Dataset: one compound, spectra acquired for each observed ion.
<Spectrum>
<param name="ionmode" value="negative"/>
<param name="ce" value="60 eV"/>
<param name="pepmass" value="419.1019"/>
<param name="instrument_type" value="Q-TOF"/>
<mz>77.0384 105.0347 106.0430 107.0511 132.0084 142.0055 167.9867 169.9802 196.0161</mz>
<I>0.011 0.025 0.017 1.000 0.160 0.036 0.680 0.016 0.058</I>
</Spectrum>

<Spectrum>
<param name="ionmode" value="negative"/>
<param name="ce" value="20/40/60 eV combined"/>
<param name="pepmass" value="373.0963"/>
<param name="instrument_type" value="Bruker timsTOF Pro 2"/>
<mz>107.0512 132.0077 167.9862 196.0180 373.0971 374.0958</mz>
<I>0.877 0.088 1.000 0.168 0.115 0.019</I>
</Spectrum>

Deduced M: 374.1037 from 419.1019 as [M+HCOO]-; 374.1036 from 373.0963 as [M-H]-.
Which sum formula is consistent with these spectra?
C19H19ClN2O4
Annotate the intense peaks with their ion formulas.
from the [M-H]- precursor, 196.0180 C9H7ClNO2-, 167.9862 C7H3ClNO2-, 132.0077 C7H2NO2-, 107.0512 C7H7O-
Deduced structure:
c1cc(C)ccc1OCCNC(=O)CCn1c(=O)oc2cc(Cl)ccc21
